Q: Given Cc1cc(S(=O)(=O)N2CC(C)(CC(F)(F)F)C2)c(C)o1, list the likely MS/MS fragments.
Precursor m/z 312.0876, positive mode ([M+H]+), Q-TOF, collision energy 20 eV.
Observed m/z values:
95.0501/24
111.0445/152
152.0684/68
154.0841/48
159.0114/999
204.0999/41
248.1262/74
312.0883/506
CCS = 160.2
